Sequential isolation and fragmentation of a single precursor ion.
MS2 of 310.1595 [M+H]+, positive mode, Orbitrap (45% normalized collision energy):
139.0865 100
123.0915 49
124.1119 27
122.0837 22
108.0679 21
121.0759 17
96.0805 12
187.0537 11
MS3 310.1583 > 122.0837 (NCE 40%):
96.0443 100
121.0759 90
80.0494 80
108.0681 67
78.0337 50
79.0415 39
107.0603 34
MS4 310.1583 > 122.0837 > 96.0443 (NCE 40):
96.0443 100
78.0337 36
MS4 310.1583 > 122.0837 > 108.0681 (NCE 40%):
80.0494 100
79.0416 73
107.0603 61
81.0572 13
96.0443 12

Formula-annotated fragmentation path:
C15H24N3O2S+ -(C8H14NO2S)-> C7H10N2+ -(CH2)-> C6H8N2+
{"formula": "C15H23N3O2S", "smiles": "CN(C)c1ccc(S(=O)(=O)N2CCCC2C2CCC2)cn1"}
